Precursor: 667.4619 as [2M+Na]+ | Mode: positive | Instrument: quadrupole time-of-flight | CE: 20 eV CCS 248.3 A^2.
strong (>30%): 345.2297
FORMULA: C17H30N4O2
